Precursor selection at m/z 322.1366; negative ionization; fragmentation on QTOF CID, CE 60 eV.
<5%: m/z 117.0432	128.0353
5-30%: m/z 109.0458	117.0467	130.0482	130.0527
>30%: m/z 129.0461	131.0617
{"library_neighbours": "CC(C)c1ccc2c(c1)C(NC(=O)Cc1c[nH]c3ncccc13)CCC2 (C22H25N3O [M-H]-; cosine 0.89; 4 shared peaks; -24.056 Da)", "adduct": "[M-H]-", "neutral_mass": "323.1434", "candidate_formulas": "C19H18FN3O (+1.5 ppm), C8H21ClF3N7O (-2.9 ppm), C14H24F2NO3P (-7.1 ppm), C16H22FN3OS (-8.9 ppm); 36 CHNOPSFCl formulas within 10 ppm", "formula": "C19H18FN3O", "fragments": "131.0617 C8H7N2-; 129.0461 C8H5N2-; 109.0458 C7H6F-", "name": "N-[(1S)-7-fluoro-1,2,3,4-tetrahydronaphthalen-1-yl]-2-{1H-pyrrolo[2,3-b]pyridin-3-yl}acetamide", "smiles": "O=C(Cc1c[nH]c2ncccc12)NC1CCCc2ccc(F)cc21"}
